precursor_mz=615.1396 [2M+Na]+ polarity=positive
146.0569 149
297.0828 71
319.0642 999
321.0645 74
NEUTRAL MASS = 296.0743
FORMULA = C12H13FN4O2S
SMILES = Cc1ccc(F)cc1S(=O)(=O)N1CCCn2ncnc21
INSTRUMENT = Bruker timsTOF Pro 2
COLLISION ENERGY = 40 eV
CCS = 231.7
